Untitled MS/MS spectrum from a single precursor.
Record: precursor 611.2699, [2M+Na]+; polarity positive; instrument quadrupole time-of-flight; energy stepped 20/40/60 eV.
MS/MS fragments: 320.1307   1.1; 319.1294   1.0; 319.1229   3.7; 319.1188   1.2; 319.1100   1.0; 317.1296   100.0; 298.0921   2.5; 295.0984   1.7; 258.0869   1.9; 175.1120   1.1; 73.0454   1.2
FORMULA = C15H22N2O2S
SMILES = CCc1csc(C2CCCN(C(=O)C3CCOC3)C2)n1
NAME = 3-(4-ethyl-1,3-thiazol-2-yl)-1-(oxolane-3-carbonyl)piperidine
